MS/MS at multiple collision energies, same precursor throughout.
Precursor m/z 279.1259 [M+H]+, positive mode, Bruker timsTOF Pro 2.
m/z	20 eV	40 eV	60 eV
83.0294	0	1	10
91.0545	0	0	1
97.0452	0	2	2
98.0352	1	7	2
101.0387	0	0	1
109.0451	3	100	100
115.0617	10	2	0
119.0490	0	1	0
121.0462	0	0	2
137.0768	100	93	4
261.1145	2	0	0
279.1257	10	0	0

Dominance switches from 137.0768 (C9H10F+) to 109.0451 (C7H6F+) across the collision energy range.
FORMULA	C13H15FN4O2
SMILES	CC(C)(C(=O)NCc1n[nH]c(=O)[nH]1)c1ccc(F)cc1
NAME	2-(4-fluorophenyl)-2-methyl-N-[(5-oxo-4,5-dihydro-1H-1,2,4-triazol-3-yl)methyl]propanamide
